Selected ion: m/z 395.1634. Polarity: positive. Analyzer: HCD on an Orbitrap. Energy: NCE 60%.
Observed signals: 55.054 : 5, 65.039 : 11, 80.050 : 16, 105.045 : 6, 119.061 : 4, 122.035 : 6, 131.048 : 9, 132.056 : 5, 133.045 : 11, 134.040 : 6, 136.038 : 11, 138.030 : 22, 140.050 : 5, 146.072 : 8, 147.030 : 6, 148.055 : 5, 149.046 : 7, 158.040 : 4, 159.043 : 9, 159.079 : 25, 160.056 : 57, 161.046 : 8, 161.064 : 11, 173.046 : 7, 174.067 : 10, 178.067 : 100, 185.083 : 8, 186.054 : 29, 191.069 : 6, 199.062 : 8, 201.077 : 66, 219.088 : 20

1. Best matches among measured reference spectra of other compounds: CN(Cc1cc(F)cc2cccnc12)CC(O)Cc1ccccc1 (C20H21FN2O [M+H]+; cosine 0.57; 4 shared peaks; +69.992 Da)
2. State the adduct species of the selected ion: [M+H]+
3. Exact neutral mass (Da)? 394.1554
4. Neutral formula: C20H19FN6O2
5. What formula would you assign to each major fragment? 219.088 C10H11N4O2+, 201.077 C10H9N4O+, 160.056 C10H7FN+, 138.030 C5H4N3O2+, 80.050 C5H6N+
6. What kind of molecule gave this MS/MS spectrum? Organoheterocyclic compounds > Quinolines and derivatives > Haloquinolines
7. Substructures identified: amide, secondary amine, benzene ring, pyridine, piperidine, pyrrolidine, pyrimidine
8. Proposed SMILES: O=C(NO)c1cnc(N2CC3C(C2)C3NCc2ccc3cc(F)ccc3n2)nc1
9. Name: Nanatinostat
